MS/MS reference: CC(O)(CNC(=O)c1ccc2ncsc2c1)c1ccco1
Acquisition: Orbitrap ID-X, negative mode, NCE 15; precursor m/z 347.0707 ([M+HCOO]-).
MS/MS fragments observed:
TALL: 301.0642 [C15H13N2O3S-]
MEDIUM: 44.9976 233.0380 [C11H9N2O2S-]
